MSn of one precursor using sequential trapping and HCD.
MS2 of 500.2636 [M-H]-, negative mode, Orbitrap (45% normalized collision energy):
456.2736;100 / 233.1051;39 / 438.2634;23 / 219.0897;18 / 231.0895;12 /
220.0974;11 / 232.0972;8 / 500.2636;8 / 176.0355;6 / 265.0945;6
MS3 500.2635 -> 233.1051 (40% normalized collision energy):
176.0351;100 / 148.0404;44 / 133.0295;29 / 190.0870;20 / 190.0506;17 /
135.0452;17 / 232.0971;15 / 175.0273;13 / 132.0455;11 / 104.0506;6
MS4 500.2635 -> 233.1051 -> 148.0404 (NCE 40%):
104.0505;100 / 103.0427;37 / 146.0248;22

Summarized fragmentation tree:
C28H38NO7- -(C15H23O4)-> C13H15NO3- -(C5H9O)-> C8H6NO2-
Question: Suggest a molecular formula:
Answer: C28H39NO7
Question: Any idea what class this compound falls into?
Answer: Amino acids, peptides, and analogues
Question: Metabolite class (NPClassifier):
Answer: Terpenoids / Pseudoalkaloids
Question: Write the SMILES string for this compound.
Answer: C1(=O)c2cc(O)c3c(c2CN1C(C(=O)O)C(C)C)OC1(C3)C(C)CCC2C(C)(C)C(O)C(O)CC21C
